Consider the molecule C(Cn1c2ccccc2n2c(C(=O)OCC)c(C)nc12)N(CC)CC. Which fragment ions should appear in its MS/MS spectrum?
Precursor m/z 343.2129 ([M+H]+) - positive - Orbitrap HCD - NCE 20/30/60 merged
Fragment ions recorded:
44.0493 / 13; 72.0804 / 25; 100.1116 / 100; 343.2128 / 36
